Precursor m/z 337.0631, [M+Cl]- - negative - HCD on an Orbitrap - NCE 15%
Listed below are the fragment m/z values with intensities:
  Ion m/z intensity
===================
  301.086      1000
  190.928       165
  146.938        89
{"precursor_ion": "C15H15Cl2N4O-", "neutral_losses": "ClH (hydrogen chloride) to 301.086", "formula": "C15H15ClN4O", "rdbe": "10", "groups": "amide; benzene ring; pyrrolidine; pyrimidine; aryl chloride", "name": "3-CHLORO-N-[2-(PYRROLIDIN-1-YL)PYRIMIDIN-5-YL]BENZAMIDE", "smiles": "O=C(Nc1cnc(N2CCCC2)nc1)c1cccc(Cl)c1"}
